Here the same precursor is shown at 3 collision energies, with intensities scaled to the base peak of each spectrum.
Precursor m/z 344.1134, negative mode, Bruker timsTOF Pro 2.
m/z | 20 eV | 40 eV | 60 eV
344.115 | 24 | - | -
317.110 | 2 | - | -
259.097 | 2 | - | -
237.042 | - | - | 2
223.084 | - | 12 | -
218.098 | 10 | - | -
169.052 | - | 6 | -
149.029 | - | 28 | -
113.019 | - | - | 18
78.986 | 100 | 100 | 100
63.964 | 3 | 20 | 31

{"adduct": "[M-H]-", "formula": "C16H21F2NO3S", "smiles": "CS(=O)(=O)CCC(=O)NC(c1ccc(F)cc1F)C1CCCC1"}
